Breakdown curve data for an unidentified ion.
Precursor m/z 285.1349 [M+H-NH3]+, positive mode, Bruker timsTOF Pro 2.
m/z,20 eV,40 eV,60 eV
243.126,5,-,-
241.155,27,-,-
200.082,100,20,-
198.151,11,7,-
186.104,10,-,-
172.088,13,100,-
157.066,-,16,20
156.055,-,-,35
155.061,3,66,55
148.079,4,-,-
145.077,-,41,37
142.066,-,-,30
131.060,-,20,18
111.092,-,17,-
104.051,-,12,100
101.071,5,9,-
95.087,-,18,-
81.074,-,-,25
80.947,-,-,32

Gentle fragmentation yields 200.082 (C11H10N3O+) as the main ion, while stronger fragmentation makes 104.051 (C7H6N+) the main ion.
What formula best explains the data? C15H19N5O2. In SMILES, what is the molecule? CN(CCC(N)=O)C(=O)c1cccc(Nc2cnn(C)c2)c1. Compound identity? 3-(N-methyl-1-{3-[(1-methyl-1H-pyrazol-4-yl)amino]phenyl}formamido)propanamide.
